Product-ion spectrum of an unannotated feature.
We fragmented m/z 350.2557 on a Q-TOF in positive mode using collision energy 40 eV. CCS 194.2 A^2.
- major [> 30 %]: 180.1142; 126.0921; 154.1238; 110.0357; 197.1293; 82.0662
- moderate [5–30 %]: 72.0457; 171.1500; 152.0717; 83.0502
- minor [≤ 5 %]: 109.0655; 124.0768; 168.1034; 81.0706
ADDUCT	[M+H]+
FORMULA	C18H31N5O2
SMILES	CC(C)CCn1ccc(NC(=O)N2CCC(CC(=O)N(C)C)CC2)n1
